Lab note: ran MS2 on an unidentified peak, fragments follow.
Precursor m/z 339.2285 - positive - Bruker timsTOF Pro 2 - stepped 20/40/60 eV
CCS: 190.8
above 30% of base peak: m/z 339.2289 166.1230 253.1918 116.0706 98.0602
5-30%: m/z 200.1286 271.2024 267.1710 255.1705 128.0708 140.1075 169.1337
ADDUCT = [M+H]+
NEUTRAL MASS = 338.2206
PRECURSOR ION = C18H31N2O4+
FRAGMENTS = 253.1918 C14H25N2O2+; 166.1230 C10H16NO+; 116.0706 C5H10NO2+
FORMULA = C18H30N2O4
RDBE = 5
GROUPS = amide, piperazine
NAME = 1-(4-cyclopropanecarbonyl-2,2-dimethylpiperazin-1-yl)-3-(oxan-4-yloxy)propan-1-one
SMILES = CC1(C)CN(C(=O)C2CC2)CCN1C(=O)CCOC1CCOCC1
